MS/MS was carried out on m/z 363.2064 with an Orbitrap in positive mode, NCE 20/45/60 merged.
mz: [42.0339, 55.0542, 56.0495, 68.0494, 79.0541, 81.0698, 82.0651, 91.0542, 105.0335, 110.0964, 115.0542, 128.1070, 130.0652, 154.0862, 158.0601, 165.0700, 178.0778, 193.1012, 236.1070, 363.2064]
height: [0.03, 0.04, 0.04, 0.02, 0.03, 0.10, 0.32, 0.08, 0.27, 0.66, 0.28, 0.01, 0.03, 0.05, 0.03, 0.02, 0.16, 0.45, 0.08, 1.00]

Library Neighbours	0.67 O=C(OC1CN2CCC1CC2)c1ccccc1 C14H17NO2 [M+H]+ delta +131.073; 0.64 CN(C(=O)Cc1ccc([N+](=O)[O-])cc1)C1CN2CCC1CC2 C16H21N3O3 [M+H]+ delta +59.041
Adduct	[M+H]+
Candidate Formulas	C23H26N2O2 (-0.8 ppm), C20H30ClF3 (+0.9 ppm), C18H26F4N2O (+2.8 ppm), C12H28F2N4O6 (+4.0 ppm), C11H29F2N6O3P (-4.3 ppm); 21 CHNOPSFCl formulas within 5 ppm
Formula	C23H26N2O2
Rdbe	12
Class	1-phenyltetrahydroisoquinolines
Name	Solifenacin
Smiles	O=C(OC1CN2CCC1CC2)N1CCc2ccccc2C1c1ccccc1
